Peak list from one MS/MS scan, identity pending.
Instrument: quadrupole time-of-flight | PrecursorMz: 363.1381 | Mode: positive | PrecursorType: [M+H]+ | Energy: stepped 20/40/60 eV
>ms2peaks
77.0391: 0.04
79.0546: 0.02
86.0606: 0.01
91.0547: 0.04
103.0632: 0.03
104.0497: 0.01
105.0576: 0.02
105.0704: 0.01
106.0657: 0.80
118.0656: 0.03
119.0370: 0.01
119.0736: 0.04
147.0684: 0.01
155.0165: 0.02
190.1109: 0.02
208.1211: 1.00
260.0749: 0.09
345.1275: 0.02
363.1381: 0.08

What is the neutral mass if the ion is [M+H]+? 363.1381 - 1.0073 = 362.1308 Da.
Of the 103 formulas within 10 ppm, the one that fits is C18H22N2O4S (+2.2 ppm, RDBE 9).
Interpreting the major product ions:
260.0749 C14H14NO2S+, loss of C4H9NO2
208.1211 C11H16N2O2+, loss of C7H7O2S
119.0736 C8H9N+, loss of C10H14NO4S
106.0657 C7H8N+, loss of C11H15NO4S
103.0632 C4H9NO2+, loss of C14H14NO2S
91.0547 C7H7+, loss of C11H16N2O4S
77.0391 C6H5+, loss of C12H18N2O4S; phenyl
Annotation: Cc1ccc(S(=O)(=O)N(CCC(=O)NCCO)c2ccccc2)cc1, C18H22N2O4S
